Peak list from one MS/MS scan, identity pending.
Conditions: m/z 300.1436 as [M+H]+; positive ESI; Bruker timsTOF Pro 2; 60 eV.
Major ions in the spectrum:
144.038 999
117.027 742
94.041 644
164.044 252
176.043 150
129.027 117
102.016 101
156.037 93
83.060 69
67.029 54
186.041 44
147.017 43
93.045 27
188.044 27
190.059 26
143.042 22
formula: C13H16F3N5
smiles: Cc1cnn(C(C)C(C)Nc2nccc(C(F)(F)F)n2)c1
